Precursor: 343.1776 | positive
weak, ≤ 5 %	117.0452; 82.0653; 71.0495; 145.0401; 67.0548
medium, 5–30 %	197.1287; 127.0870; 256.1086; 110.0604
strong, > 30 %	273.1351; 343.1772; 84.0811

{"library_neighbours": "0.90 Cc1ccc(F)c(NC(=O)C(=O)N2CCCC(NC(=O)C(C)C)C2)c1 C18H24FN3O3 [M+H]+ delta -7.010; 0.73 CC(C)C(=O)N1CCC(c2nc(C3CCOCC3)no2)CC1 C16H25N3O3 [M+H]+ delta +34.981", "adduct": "[M+H]+", "formula": "C18H22N4O3", "fragments": "273.1351 C14H17N4O2+, 256.1086 C14H14N3O2+, 197.1287 C10H17N2O2+, 127.0870 C6H11N2O+, 84.0811 C5H10N+", "diagnostic_ions": "84.0811 = tetrahydropyridinium (piperidine type)", "smiles": "CC(C)C(=O)NC1CCCN(C(=O)C(=O)Nc2cccc(C#N)c2)C1", "instrument": "Bruker timsTOF Pro 2", "collision_energy": "stepped 20/40/60 eV", "ccs": "188.9"}
